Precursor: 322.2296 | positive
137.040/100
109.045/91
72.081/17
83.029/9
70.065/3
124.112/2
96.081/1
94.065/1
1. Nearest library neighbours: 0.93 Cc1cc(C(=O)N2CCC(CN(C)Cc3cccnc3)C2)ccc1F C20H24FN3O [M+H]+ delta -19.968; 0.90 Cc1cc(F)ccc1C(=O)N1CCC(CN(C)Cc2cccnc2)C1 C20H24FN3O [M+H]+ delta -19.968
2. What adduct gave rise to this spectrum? [M+H]+
3. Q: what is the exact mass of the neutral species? 321.2216
4. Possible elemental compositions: C18H28FN3O (+2.1 ppm), C10H27N9O3 (-4.2 ppm), C11H25F2N9 (+6.9 ppm), C13H31N5O2S (+7.7 ppm); 11 CHNOPSFCl formulas within 10 ppm
5. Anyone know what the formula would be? C18H28FN3O
6. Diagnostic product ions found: 109.045 = fluorobenzyl
7. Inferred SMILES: Cc1cc(F)ccc1C(=O)NCC1CCN(CCN(C)C)CC1
8. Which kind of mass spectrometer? Bruker timsTOF Pro 2
9. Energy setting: 60 eV
10. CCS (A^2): 177.4
